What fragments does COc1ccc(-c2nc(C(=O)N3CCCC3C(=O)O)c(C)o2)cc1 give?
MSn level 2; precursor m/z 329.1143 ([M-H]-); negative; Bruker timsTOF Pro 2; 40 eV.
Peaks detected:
>30%:
118.030 120.021 146.038 173.049 [C10H7NO2-] 200.036 [C11H6NO3-] 201.043 269.092 [C15H13N2O3-] 270.101 [C15H14N2O3-]
Ion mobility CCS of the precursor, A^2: 187.0
